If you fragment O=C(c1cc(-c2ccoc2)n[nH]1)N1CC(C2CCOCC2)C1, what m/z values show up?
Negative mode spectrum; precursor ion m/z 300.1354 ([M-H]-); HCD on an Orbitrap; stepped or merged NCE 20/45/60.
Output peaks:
[41.9981, 20] CNO-
[92.0136, 4]
[133.0401, 9] C7H5N2O-
[160.0510, 4] C8H6N3O-
[161.0350, 3] C8H5N2O2-
[188.0458, 46] C9H6N3O2-
[272.1396, 4] C15H18N3O2-
[300.1353, 100] C16H18N3O3-
